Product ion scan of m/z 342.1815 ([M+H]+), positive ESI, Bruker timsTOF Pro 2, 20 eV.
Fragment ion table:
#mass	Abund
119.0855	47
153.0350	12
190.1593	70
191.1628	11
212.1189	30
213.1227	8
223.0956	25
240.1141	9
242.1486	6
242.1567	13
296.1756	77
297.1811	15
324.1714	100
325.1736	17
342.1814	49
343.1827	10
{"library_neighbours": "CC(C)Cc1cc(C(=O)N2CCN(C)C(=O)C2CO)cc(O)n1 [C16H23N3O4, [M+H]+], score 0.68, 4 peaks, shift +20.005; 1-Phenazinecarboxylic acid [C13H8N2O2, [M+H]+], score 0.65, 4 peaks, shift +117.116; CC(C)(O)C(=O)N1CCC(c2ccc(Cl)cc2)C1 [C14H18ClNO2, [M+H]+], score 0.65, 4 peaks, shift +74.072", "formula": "C19H23N3O3", "fragments": "324.1714 C19H22N3O2+; 296.1756 C18H22N3O+; 190.1593 C13H20N+", "neutral_losses": "H2O (water) to 324.1714, CH2O2 (formic acid (or H2O + CO)) to 296.1756", "smiles": "Cc1cccc(C)c1CN(CC(C)C)C(=O)c1cnc(C(=O)O)cn1", "name": "5-{[(2,6-dimethylphenyl)methyl](2-methylpropyl)carbamoyl}pyrazine-2-carboxylic acid"}
